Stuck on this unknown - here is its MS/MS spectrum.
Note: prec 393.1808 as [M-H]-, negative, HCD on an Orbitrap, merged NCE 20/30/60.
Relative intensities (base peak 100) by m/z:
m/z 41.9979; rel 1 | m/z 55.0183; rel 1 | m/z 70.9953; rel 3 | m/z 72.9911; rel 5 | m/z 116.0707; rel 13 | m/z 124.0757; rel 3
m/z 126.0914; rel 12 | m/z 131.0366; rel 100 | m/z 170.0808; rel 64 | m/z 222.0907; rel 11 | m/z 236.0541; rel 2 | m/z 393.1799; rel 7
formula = C23H26N2O4
class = Carboxylic acids and derivatives / Amino acids, peptides, and analogues
smiles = CC(C)C(NC(=O)CCn1ccc2cc(OCc3ccccc3)ccc21)C(=O)O
